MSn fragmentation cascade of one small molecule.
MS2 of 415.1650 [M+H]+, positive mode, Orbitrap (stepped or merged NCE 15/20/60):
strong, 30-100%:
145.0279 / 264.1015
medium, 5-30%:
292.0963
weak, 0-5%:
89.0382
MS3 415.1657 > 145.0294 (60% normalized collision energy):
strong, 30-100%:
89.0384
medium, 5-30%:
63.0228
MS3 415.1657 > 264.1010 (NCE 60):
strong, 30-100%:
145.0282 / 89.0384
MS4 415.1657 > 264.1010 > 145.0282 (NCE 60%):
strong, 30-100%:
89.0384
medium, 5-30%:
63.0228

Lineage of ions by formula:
C25H23N2O4+ -(C16H18N2O2)-> C9H5O2+
C25H23N2O4+ -(C8H9NO2)-> C17H14NO2+ -(C8H9N)-> C9H5O2+
Question: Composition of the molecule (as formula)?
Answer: C25H22N2O4
Question: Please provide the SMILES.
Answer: COc1cccc(NC(=O)C(Cc2ccccc2)NC(=O)c2cc3ccccc3o2)c1
Question: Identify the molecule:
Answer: EiM08-08779
